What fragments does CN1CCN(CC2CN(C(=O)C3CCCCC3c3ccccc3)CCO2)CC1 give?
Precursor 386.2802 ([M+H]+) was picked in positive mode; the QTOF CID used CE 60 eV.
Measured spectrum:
70.065 <5>
79.054 <2>
81.070 <9>
91.054 <100>
100.076 <3>
113.108 <6>
117.070 <9>
200.176 <4>
Collision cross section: 189.0
